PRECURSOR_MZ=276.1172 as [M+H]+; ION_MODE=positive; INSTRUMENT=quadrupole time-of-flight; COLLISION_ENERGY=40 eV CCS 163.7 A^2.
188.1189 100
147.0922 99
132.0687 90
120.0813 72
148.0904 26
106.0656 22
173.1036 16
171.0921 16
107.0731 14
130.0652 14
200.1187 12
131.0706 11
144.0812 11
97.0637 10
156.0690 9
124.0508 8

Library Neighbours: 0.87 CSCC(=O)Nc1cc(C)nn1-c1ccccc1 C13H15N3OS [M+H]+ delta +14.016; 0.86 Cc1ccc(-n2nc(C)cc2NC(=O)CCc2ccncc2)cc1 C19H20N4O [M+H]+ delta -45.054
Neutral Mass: 275.1092
Formula: C14H17N3OS
Rdbe: 8
Smiles: CSCC(=O)Nc1cc(C)nn1-c1ccc(C)cc1
